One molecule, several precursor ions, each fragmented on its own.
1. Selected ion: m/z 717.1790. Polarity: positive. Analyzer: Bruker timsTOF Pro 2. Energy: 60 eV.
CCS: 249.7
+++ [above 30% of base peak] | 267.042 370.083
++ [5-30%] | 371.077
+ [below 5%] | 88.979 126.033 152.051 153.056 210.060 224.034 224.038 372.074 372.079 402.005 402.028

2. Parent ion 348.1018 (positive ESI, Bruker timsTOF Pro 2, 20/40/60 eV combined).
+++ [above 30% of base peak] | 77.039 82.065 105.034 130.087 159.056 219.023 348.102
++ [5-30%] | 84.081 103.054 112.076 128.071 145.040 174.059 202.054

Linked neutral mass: 347.0949 from 717.1790 as [2M+Na]+, 347.0945 from 348.1018 as [M+H]+
Question: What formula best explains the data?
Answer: C16H17N3O4S
Question: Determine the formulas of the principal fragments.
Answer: from the [M+H]+ precursor, 219.023 C10H7N2O2S+; 130.087 C6H12NO2+; 105.034 C7H5O+; 82.065 C5H8N+; 77.039 C6H5+
Question: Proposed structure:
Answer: O=C(CSc1nnc(-c2ccccc2)o1)N1CCC(C(=O)O)CC1
